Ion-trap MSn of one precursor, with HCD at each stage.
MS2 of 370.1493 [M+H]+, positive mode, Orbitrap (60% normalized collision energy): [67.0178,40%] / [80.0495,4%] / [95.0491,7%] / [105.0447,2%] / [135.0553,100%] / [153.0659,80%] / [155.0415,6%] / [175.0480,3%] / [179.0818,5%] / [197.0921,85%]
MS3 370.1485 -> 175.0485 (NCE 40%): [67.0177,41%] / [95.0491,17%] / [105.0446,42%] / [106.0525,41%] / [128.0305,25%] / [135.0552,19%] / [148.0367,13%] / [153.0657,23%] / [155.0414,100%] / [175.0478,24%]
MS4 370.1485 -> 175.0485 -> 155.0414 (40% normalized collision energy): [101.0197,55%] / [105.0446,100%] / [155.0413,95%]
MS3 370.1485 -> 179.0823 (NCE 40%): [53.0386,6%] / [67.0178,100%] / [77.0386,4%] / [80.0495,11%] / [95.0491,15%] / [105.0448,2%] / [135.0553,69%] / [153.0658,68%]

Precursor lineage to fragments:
C16H19F3N5O2+ -(C9H13N3O2)-> C7H6F3N2+ -(FH)-> C7H5F2N2+
C16H19F3N5O2+ -(C7H8F3N3)-> C9H11N2O2+
1. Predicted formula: C16H18F3N5O2
2. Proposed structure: CC1Cc2c(C(=O)N3CCc4[nH]nc(C(F)(F)F)c4C3)n[nH]c2C(C)O1
